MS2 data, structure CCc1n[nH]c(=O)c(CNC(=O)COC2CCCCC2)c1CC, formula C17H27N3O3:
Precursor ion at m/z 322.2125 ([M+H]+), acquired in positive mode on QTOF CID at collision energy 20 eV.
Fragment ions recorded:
[
{165.1029, 144};
{182.1293, 134};
{222.1243, 21};
{240.1344, 1000};
{322.2125, 237}
]
Ion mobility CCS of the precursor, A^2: 183.5
